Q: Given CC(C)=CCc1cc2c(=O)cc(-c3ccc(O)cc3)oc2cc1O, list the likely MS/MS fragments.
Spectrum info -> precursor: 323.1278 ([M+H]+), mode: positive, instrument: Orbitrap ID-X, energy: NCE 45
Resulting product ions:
over 30%	167.0339, 267.0653 [C16H11O4+]
5 to 30%	121.0284, 149.0233, 211.0757 [C14H11O2+], 239.0704 [C15H11O3+], 268.0732 [C16H12O4+], 323.1279 [C20H19O4+]
up to 5%	93.0334 [C6H5O+], 95.0491 [C6H7O+], 240.0784 [C15H12O3+], 279.0652
